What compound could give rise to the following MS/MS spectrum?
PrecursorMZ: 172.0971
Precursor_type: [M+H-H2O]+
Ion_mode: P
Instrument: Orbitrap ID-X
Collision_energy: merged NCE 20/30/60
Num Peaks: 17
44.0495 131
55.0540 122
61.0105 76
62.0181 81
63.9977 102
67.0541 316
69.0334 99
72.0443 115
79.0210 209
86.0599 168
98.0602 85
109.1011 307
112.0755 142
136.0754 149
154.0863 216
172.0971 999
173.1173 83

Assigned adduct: [M+H-H2O]+. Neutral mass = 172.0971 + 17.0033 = 189.1004 Da.
Within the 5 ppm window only C8H15NO4 is returned (error +1.5 ppm, RDBE 2).
Working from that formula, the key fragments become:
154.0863 C8H12NO2+, loss of water (H2O)
136.0754 C8H10NO+, loss of two waters (H4O2)
112.0755 C6H10NO+, loss of C2H4O2
86.0599 C4H8NO+, loss of C4H6O2
72.0443 C3H6NO+, loss of C5H8O2
69.0334 C4H5O+, loss of C4H9NO2
67.0541 C5H7+, loss of C3H7NO3
55.0540 C4H7+, loss of C4H7NO3
44.0495 C2H6N+, loss of C6H8O3
Matched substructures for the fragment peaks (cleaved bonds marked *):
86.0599 *C1C(O)CCN1*
Assigned: castanospermine / C8H15NO4 / OC1CN2CCC(O)C2C(O)C1O
Which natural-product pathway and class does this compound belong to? Alkaloids / Lysine alkaloids / Indolizidine alkaloids
